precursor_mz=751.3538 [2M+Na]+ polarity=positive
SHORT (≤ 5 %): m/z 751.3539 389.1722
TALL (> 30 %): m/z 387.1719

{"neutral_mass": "364.1821", "formula": "C19H28N2O3S", "instrument": "Bruker timsTOF Pro 2", "collision_energy": "stepped 20/40/60 eV", "ccs": "274.2"}
